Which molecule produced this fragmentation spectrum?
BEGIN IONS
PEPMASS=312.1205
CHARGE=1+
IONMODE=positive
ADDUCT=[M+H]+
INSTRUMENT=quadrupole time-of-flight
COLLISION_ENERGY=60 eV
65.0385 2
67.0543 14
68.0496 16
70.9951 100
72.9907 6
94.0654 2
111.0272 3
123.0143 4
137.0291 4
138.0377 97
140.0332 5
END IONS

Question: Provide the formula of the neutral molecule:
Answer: C14H21N3OS2
Question: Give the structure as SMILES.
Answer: CSC1CCC(NC(=O)NCc2csc(C3CC3)n2)C1
